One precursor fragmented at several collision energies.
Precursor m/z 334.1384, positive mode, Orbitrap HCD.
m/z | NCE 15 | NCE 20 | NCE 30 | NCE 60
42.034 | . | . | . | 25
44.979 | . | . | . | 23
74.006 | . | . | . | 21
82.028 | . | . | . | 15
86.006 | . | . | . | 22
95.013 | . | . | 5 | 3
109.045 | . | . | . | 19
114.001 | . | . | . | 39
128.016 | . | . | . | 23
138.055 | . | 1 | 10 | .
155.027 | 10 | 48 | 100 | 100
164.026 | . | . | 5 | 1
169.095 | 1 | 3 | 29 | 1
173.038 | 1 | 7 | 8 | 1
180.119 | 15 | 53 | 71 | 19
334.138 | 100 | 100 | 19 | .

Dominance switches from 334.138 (C17H21FN3OS+) to 155.027 (C6H7N2OS+) across the collision energy range.
1. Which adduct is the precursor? [M+H]+
2. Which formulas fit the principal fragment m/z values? 180.119 C11H15FN+, 155.027 C6H7N2OS+, 128.016 C5H6NOS+, 109.045 C7H6F+, 82.028 C4H4NO+, 42.034 C2H4N+
3. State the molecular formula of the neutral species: C17H20FN3OS
4. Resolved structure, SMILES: CNc1snc(C)c1C(=O)N1CCC(Cc2ccc(F)cc2)C1
5. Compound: 4-{3-[(4-fluorophenyl)methyl]pyrrolidine-1-carbonyl}-N,3-dimethyl-1,2-thiazol-5-amine
